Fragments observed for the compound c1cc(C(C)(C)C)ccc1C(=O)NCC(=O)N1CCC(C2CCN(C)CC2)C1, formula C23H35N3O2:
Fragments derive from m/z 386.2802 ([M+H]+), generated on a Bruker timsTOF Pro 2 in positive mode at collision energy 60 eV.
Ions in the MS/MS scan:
91.054   8.6
105.070   11.7
118.078   12.2
133.102   8.5
138.128   6.0
140.144   2.7
146.073   20.0
152.144   15.7
161.097   100.0
167.154   3.2
169.170   15.5
179.154   4.7
Collision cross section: 197.3
